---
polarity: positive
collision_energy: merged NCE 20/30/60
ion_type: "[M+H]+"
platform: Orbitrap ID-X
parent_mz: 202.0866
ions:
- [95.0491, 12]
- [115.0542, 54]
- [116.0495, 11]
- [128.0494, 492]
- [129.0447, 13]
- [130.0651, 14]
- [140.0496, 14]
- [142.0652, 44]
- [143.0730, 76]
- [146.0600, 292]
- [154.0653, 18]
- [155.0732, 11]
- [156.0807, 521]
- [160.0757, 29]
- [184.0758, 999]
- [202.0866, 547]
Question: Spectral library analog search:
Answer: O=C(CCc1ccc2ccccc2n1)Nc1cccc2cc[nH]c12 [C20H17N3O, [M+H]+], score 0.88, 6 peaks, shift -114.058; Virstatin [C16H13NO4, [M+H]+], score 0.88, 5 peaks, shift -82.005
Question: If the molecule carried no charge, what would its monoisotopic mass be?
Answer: 201.0790
Question: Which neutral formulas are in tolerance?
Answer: C4H13ClFN5O (+0.3 ppm), C12H11NO2 (+1.7 ppm), C7H14F3NS (-2.9 ppm), C9H12FNO3 (-4.0 ppm); 5 CHNOPSFCl formulas within 5 ppm
Question: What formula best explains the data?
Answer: C12H11NO2
Question: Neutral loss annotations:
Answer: H2O (water) to 184.0758, CH2O2 (formic acid (or H2O + CO)) to 156.0807, C2H4O2 (acetic acid) to 142.0652
Question: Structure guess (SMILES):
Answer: O=C(O)CCc1ccc2ccccc2n1
Question: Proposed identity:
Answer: 2-quinolinepropanoic acid
